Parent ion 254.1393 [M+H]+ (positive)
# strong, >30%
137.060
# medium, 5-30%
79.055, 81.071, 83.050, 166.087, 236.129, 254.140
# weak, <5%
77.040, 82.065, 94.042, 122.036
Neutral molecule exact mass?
253.1314
Molecular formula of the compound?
C13H19NO4
Annotated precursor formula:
C13H20NO4+
Annotated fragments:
236.129 C13H18NO3+; 166.087 C9H12NO2+; 137.060 C8H9O2+; 83.050 C5H7O+; 81.071 C6H9+; 79.055 C6H7+
Structural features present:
amide; alcohol; furan
What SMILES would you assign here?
CCc1oc(C(=O)NCC2(O)CCOC2)cc1C
Record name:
5-ethyl-N-[(3-hydroxyoxolan-3-yl)methyl]-4-methylfuran-2-carboxamide
Instrument:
Bruker timsTOF Pro 2
CE:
20/40/60 eV combined
Collision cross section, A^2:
160.4
